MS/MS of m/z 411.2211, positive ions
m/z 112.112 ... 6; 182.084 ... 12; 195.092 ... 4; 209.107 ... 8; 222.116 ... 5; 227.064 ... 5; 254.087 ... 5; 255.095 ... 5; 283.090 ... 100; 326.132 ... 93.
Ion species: [M+H]+
Exact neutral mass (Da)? 410.2140
Composition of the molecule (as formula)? C23H30N4OS
What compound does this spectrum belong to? N-[2-(PIPERIDIN-1-YL)ETHYL]-4-[6-(THIOMORPHOLIN-4-YL)PYRIDIN-3-YL]BENZAMIDE
Enter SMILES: O=C(NCCN1CCCCC1)c1ccc(-c2ccc(N3CCSCC3)nc2)cc1
MS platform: Orbitrap ID-X
Collision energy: 60% (normalized)
